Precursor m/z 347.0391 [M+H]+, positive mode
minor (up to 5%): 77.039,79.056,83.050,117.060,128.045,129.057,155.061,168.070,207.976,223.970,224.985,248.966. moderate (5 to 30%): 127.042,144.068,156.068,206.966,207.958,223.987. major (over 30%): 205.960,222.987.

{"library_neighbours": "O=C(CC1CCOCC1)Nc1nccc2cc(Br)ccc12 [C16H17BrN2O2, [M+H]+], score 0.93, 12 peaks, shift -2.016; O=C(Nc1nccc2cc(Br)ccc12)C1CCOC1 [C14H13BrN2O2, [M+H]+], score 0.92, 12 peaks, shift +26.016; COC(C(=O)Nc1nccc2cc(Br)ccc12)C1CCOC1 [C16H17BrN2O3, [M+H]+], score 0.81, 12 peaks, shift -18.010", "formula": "C16H15BrN2O2", "diagnostic_ions": "77.039 = phenyl", "groups": "amide, benzene ring, pyridine, aryl bromide", "smiles": "O=C(Nc1nccc2cc(Br)ccc12)C1CC12CCOC2", "name": "N-(6-bromoisoquinolin-1-yl)-5-oxaspiro[2.4]heptane-1-carboxamide", "instrument": "Bruker timsTOF Pro 2", "collision_energy": "60 eV", "ccs": "171.0"}
